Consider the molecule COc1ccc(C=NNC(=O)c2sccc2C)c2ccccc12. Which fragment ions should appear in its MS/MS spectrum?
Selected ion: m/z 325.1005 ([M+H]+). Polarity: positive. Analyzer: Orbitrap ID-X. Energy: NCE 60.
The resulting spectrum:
85.0103 [3](C4H5S+) 99.0259 [4](C5H7S+) 112.0212 [5](C5H6NS+) 125.0053 [32](C6H5OS+) 141.0570 [7](C10H7N+) 169.0522 [100](C11H7NO+) 184.0758 [6](C12H10NO+)
